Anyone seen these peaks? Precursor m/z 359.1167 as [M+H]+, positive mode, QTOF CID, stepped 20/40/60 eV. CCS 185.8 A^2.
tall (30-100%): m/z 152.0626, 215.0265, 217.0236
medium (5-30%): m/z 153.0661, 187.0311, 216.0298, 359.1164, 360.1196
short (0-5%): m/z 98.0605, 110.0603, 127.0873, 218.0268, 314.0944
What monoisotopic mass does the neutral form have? 358.1084. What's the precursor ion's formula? C19H20ClN2O3+. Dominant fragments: 215.0265 C13H8ClO+; 187.0311 C12H8Cl+; 152.0626 C12H8+. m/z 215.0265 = C13H8ClO+. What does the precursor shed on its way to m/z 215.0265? C6H12N2O2. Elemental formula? C19H19ClN2O3. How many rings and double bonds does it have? 11. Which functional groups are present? amide; alcohol; benzene ring; piperidine; aryl chloride. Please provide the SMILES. NC(=O)C1(O)CCN(C(=O)c2cc(-c3ccccc3)ccc2Cl)CC1.
